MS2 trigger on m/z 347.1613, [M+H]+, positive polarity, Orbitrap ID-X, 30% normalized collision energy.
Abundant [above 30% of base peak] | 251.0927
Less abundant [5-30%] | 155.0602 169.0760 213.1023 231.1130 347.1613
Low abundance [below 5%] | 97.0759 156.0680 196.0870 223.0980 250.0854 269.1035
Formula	C19H18N6O
Smiles	Cc1cc(C)n(Cc2cccc(C(=O)Nc3cn4cccnc4n3)c2)n1
